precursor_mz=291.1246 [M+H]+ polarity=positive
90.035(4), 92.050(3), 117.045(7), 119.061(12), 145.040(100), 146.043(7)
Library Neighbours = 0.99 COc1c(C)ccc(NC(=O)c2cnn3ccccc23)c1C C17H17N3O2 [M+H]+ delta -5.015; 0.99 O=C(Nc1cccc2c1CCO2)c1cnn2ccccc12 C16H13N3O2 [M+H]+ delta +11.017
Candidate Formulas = C17H14N4O (+1.9 ppm), C13H19FO6 (+2.6 ppm), C13H20ClFN2O2 (-8.3 ppm), C14H18N4OS (-9.7 ppm); 30 CHNOPSFCl formulas within 10 ppm
Formula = C17H14N4O
Groups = amide, benzene ring, pyridine, indole, pyrazole
Smiles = Cn1ccc2ccc(NC(=O)c3cnn4ccccc34)cc21
Instrument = Bruker timsTOF Pro 2
Collision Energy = 40 eV
Ccs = 170.4
